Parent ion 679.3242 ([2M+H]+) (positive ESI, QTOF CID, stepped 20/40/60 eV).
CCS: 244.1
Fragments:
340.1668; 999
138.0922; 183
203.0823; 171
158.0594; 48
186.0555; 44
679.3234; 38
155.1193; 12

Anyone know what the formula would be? C19H21N3O3. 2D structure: O=C1CC2(NC(=O)Cc3cc4ccccc4c(=O)[nH]3)CCCCC2N1. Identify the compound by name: rac-N-[(3aR,7aS)-2-oxo-octahydro-1H-indol-3a-yl]-2-(1-oxo-1,2-dihydroisoquinolin-3-yl)acetamide.
